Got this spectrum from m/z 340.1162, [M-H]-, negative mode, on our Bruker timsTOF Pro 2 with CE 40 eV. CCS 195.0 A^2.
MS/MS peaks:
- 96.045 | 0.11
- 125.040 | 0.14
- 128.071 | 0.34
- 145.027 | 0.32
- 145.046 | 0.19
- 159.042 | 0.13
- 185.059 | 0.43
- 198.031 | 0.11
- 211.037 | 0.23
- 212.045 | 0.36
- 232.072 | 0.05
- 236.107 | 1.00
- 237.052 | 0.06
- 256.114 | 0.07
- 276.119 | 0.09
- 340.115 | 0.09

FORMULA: C17H18F3NO3
SMILES: O=C(O)C1CCN(C(=O)C2CC2c2cccc(C(F)(F)F)c2)CC1
